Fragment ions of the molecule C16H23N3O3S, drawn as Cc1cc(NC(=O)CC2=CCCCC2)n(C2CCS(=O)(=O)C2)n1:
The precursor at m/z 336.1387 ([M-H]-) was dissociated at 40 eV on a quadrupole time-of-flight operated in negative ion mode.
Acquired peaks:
- +++ (over 30%): 96.0562 [C4H6N3-] 121.0663 [C8H9O-]
- ++ (5 to 30%): 218.1295 [C12H16N3O-] 122.0363 [C5H4N3O-]
- + (up to 5%): 93.0339 [C6H5O-]
